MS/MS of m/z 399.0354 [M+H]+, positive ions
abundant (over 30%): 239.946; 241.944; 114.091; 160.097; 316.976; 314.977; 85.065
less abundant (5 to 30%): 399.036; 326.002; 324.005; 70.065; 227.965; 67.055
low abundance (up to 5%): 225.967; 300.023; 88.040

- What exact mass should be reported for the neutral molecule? 398.0277
- Deduce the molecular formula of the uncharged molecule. C16H16BrFN2O4
- Note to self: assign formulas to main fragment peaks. 324.005 C14H12BrFNO2+; 314.977 C11H9BrFN2O3+; 239.946 C9H4BrFNO+; 160.097 C7H14NO3+; 114.091 C6H12NO+; 85.065 C5H9O+; 70.065 C4H8N+; 67.055 C5H7+
- Proposed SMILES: O=C(O)CN(C(=O)c1cc2c(F)cc(Br)cc2[nH]1)C1CCOCC1
- Which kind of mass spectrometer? Bruker timsTOF Pro 2
- Collision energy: 20 eV
- Collision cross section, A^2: 183.7
